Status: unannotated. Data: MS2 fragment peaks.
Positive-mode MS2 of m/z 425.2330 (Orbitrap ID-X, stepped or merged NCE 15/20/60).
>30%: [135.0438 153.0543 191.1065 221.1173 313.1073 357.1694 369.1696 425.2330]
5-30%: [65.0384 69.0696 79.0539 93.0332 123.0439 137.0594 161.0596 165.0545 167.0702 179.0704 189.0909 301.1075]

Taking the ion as [M+H]+, the neutral mass is 425.2330 - 1.0073 = 424.2257 Da.
Searched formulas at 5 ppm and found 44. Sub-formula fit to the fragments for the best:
C19H32N6O3S +0.2 ppm, 100%
C26H32O5 +1.8 ppm, 100%
C24H34F2O2S +2.3 ppm, 100%
Parsimony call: C26H32O5 (+1.8 ppm, RDBE 11) beats C19H32N6O3S, which covers the fragments equally but needs more heteroatom kinds.
Sub-formulas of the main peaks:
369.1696 C22H25O5+, loss of butene (C4H8)
357.1694 C21H25O5+, loss of isoprene (C5H8)
313.1073 C18H17O5+, loss of C8H16
221.1173 C13H17O3+, loss of C13H16O2
191.1065 C12H15O2+, loss of C14H18O3
153.0543 C8H9O3+, loss of C18H24O2
135.0438 C8H7O2+, loss of C18H26O3
Identity: Licoricidin, C26H32O5, structure COc1c(CC=C(C)C)c(O)cc2c1CC(c1ccc(O)c(CC=C(C)C)c1O)CO2.
No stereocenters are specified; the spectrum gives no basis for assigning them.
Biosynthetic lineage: Shikimates and Phenylpropanoids; Isoflavonoids
Usual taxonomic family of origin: Fabaceae
